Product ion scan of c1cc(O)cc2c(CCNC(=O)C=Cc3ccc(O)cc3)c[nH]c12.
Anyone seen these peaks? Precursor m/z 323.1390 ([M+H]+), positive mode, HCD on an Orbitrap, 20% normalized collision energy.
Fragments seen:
[147.0437] 1.00 <C9H7O2+>; [160.0754] 0.08 <C10H10NO+>; [177.1022] 0.03 <C10H13N2O+>
